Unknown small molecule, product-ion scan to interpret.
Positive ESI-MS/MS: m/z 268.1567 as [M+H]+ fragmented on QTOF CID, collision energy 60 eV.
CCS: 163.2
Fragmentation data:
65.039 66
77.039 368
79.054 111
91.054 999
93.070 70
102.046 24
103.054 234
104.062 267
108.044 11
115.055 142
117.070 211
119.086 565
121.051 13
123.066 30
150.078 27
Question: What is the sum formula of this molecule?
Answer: C15H17N5
Question: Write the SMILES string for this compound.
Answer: Cc1ccc(C)c(CN(C)c2ncnc3[nH]ncc23)c1
